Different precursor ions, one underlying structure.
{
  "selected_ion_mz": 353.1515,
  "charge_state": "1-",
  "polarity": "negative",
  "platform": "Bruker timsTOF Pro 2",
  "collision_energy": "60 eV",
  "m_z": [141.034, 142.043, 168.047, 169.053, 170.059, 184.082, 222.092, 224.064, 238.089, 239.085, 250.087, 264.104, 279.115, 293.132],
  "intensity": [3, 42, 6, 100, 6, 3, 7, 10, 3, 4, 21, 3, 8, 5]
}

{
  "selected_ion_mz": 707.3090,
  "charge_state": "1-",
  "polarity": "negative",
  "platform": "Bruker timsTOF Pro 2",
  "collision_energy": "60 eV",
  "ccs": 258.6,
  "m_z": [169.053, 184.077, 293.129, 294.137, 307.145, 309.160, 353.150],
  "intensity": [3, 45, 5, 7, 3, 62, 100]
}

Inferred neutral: 354.1588 from 353.1515 as [M-H]-, 354.1581 from 707.3090 as [2M-H]-
FORMULA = C20H22N2O4
FRAGMENTS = from the [2M-H]- precursor, 353.150 C20H21N2O4-; 309.160 C19H21N2O2-; 293.129 C18H17N2O2-; 184.077 C12H10NO-
NAME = rac-(2R,4R)-1-[5-(4-methoxyphenyl)pyridine-3-carbonyl]-2-methylpiperidine-4-carboxylic acid
SMILES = COc1ccc(-c2cncc(C(=O)N3CCC(C(=O)O)CC3C)c2)cc1
